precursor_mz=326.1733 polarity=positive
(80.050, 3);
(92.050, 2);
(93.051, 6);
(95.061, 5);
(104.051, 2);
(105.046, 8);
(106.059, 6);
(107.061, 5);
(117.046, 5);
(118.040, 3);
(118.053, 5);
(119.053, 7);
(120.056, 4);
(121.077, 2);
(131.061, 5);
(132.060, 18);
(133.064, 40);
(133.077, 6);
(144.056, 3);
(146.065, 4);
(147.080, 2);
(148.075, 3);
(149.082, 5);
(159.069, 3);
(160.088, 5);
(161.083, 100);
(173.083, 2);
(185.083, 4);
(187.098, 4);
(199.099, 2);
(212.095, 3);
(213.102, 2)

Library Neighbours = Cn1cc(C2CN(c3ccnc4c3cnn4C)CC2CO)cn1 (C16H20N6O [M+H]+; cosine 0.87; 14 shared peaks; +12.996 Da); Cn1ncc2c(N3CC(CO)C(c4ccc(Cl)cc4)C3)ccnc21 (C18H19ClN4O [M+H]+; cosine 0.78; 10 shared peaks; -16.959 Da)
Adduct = [M+H]+
Formula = C16H19N7O
Precursor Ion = C16H20N7O+
Smiles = Cn1cc(C2CN(c3ccnc4c3cnn4C)CC2C(N)=O)cn1
Instrument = Bruker timsTOF Pro 2
Collision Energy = 60 eV
Ccs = 180.6
